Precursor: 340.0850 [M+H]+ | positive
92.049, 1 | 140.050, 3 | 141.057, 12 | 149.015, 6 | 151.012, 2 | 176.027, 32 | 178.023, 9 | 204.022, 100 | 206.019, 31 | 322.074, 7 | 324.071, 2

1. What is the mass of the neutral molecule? 339.0775
2. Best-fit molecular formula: C18H14ClN3O2
3. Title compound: N-(3-carbamoylphenyl)-6-chloro-2-methylquinoline-8-carboxamide
4. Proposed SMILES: Cc1ccc2cc(Cl)cc(C(=O)Nc3cccc(C(N)=O)c3)c2n1
5. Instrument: Bruker timsTOF Pro 2
6. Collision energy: 40 eV
7. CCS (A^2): 182.5
